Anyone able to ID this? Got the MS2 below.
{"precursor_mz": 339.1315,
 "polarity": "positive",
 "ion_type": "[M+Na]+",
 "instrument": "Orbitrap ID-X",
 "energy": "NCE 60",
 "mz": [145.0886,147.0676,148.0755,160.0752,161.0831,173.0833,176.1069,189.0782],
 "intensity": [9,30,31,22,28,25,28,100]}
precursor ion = C17H20N2NaO4+
formula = C17H20N2O4
smiles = COc1cccc2c1N(C(=O)COCc1cc(C)on1)CCC2
